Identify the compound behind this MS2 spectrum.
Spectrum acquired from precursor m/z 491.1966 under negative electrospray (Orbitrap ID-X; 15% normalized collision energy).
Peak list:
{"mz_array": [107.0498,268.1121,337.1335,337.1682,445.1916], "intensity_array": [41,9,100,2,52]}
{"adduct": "[M+HCOO]-", "neutral_mass": "446.1988", "neutral_losses": "CH2O2 (formic acid from the adduct) to 445.1916", "formula": "C22H30N4O4S", "groups": "tertiary amine; sulfonamide; urea; benzene ring", "smiles": "Cc1ccccc1OCCNC(=O)Nc1cccc(S(=O)(=O)N2CCCN(C)CC2)c1"}
